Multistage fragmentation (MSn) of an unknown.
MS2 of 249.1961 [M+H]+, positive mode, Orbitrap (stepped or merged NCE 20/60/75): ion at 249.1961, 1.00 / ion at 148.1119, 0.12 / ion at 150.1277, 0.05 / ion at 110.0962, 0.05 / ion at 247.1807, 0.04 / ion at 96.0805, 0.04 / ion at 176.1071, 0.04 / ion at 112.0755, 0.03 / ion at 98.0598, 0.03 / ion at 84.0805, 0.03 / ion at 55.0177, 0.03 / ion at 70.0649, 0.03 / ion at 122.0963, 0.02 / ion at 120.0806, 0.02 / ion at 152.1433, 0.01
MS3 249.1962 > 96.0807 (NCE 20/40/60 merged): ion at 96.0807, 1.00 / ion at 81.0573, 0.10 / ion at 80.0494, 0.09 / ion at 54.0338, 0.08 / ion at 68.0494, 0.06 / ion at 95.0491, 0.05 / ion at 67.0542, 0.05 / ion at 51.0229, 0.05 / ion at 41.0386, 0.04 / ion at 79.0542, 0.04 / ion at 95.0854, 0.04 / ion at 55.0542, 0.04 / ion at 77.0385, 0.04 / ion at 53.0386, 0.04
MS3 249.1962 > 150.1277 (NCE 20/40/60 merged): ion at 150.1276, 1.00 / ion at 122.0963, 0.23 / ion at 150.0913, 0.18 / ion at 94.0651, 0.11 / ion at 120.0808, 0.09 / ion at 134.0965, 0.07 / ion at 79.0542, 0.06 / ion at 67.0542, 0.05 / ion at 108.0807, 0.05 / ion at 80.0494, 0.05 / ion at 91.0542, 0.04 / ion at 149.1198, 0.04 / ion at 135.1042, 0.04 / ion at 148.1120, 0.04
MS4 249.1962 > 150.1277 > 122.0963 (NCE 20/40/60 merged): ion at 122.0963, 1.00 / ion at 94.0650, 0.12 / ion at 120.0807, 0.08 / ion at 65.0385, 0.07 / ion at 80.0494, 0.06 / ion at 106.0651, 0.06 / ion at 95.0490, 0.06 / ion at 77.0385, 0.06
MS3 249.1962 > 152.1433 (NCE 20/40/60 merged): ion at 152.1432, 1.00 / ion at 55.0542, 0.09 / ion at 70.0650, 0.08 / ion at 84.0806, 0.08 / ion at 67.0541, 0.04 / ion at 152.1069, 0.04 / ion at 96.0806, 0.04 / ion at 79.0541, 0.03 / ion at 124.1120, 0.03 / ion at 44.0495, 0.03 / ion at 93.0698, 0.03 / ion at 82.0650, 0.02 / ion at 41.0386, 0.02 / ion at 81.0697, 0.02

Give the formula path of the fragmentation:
C15H25N2O+ -(C9H15NO)-> C6H10N+
C15H25N2O+ -(C5H9NO)-> C10H16N+ -(C2H4)-> C8H12N+
C15H25N2O+ -(C5H7NO)-> C10H18N+
FORMULA: C15H24N2O
NP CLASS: Alkaloids > Lysine alkaloids > Quinolizidine alkaloids
SMILES: O=C1CCCC2C3CCCN4CCCC(CN12)C34
